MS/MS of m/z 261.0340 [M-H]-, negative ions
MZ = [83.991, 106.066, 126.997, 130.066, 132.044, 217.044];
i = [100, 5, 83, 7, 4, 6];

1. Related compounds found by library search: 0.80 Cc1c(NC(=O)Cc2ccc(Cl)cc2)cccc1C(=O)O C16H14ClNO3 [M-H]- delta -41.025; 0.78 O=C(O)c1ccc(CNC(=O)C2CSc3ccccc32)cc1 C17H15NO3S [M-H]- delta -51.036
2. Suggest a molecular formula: C12H10N2O3S
3. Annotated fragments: 217.044 C11H9N2OS-, 132.044 C8H6NO-, 126.997 C4H3N2OS-, 106.066 C7H8N-, 83.991 C3H2NS-
4. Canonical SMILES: Cc1ccc(NC(=O)c2cscn2)cc1C(=O)O
5. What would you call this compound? 2-methyl-5-(1,3-thiazole-4-amido)benzoic acid
6. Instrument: Bruker timsTOF Pro 2
7. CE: 40 eV
8. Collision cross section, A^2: 166.2
